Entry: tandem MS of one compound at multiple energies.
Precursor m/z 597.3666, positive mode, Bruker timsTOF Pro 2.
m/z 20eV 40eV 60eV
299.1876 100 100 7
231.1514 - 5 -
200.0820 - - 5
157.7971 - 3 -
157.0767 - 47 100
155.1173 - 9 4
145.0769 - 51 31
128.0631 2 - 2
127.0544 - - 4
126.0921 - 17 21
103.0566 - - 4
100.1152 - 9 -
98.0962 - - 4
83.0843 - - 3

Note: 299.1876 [C17H23N4O+] is the top peak at low CE, replaced by 157.0767 [C10H9N2+] once the energy is high.
ADDUCT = [2M+H]+
FRAGMENTS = 299.1876 C17H23N4O+, 157.0767 C10H9N2+, 145.0769 C9H9N2+, 126.0921 C7H12NO+
FORMULA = C17H22N4O
SMILES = CCC1CCN(C(=O)NCc2ccc(-n3cccn3)cc2)C1
